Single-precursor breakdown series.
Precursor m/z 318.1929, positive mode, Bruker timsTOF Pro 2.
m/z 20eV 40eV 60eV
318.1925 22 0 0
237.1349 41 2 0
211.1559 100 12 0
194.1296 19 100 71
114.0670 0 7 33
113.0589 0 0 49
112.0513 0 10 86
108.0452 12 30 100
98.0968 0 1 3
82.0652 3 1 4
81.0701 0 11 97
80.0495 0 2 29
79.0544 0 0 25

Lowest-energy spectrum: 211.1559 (C10H19N4O+) on top. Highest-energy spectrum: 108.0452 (C6H6NO+) on top.
adduct	[M+H]+
fragments	237.1349 C11H17N4O2+, 211.1559 C10H19N4O+, 194.1296 C10H16N3O+, 114.0670 C4H8N3O+, 112.0513 C4H6N3O+, 108.0452 C6H6NO+, 81.0701 C6H9+, 80.0495 C5H6N+
formula	C16H23N5O2
smiles	O=C(NC1CCCCC1Cc1n[nH]c(=O)n1C)c1[nH]ccc1C
